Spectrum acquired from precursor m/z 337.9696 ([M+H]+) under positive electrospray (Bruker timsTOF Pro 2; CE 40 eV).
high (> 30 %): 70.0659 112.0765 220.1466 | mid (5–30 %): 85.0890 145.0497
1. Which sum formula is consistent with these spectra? C10H12BrNO5S
2. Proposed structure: CCN(C1CC1)S(=O)(=O)c1cc(C(=O)O)oc1Br
